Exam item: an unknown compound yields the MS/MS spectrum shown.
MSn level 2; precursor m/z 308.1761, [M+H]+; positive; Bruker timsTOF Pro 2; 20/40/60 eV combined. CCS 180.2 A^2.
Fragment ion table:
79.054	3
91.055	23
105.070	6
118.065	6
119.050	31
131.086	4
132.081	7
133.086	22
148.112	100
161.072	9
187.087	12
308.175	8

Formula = C19H21N3O
Smiles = Cc1ccc(-c2nnc(C(C)Nc3cc(C)ccc3C)o2)cc1
